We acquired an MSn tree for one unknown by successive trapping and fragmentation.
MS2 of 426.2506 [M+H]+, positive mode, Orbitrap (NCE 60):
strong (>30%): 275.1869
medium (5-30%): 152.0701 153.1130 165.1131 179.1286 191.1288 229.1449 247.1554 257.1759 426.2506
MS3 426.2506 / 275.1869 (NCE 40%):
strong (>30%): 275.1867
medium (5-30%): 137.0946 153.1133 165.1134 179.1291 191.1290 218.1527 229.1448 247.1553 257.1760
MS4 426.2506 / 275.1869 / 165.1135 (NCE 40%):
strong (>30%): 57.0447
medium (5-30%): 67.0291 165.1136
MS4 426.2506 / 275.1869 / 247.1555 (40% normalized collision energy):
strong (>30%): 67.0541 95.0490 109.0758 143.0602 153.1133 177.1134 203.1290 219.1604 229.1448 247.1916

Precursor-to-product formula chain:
C23H32N5O3+, minus C8H9NO2 gives C15H23N4O+, minus C7H10O gives C8H13N4+
C23H32N5O3+, minus C8H9NO2 gives C15H23N4O+, minus C2H4 gives C13H19N4O+
Q: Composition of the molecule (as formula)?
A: C23H31N5O3
Q: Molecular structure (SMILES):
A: CCCNc1cc(N2CCC(CCC(=O)Nc3ccc4c(c3)OCCO4)CC2)ncn1
Q: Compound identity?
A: N-(2,3-dihydro-1,4-benzodioxin-6-yl)-3-{1-[6-(propylamino)pyrimidin-4-yl]piperidin-4-yl}propanamide
